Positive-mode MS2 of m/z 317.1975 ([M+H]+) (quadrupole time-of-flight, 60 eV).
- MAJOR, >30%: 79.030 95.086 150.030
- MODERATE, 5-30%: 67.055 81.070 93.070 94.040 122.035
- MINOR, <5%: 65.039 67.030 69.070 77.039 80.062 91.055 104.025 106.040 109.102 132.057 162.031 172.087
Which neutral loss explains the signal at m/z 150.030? C11H21N. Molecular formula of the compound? C17H24N4O2. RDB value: 8. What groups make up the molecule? amide. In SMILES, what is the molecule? CC(C)C1N(C(=O)c2nccnc2C(N)=O)CC12CCCCC2.
